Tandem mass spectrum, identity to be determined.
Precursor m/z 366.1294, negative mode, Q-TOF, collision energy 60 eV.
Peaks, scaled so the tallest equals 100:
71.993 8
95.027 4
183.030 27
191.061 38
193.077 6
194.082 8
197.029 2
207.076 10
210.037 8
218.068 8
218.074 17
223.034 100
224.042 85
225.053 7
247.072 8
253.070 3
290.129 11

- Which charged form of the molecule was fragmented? [M-H]-
- What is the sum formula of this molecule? C20H21N3O2S
- Annotation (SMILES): CC(=O)NC(C(=O)Nc1nc(-c2ccc3ccccc3c2)cs1)C(C)C
